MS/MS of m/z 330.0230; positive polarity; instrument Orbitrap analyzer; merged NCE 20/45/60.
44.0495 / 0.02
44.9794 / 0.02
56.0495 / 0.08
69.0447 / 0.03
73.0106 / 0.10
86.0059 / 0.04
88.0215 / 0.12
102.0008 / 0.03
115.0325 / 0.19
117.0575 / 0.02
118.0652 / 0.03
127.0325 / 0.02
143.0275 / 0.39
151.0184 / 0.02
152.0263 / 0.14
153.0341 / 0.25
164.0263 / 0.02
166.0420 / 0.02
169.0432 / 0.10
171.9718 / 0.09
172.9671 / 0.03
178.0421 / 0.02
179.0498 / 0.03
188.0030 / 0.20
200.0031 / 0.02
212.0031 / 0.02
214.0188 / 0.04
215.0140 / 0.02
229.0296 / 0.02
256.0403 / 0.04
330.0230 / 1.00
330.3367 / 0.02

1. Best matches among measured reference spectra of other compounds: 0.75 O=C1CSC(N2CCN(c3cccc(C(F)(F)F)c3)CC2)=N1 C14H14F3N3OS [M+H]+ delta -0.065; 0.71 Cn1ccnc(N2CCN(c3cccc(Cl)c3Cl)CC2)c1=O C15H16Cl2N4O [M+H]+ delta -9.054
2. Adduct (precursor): [M+H]+
3. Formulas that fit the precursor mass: C13H13Cl2N3OS (+0.3 ppm), C14H2F3N5O2 (-1.0 ppm), C7H8F5NO8 (-3.9 ppm), C15H7NO8 (-4.4 ppm); 45 CHNOPSFCl formulas within 5 ppm
4. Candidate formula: C13H13Cl2N3OS
5. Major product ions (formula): 188.0030 C8H8Cl2N+; 171.9718 C7H4Cl2N+; 169.0432 C7H9N2OS+; 152.0263 C8H7ClN+; 143.0275 C5H7N2OS+; 115.0325 C4H7N2S+; 86.0059 C3H4NS+; 56.0495 C3H6N+
6. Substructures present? aniline nitrogen, thioether, benzene ring, piperazine, aryl chloride
7. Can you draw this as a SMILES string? O=C1CSC(N2CCN(c3ccc(Cl)c(Cl)c3)CC2)=N1
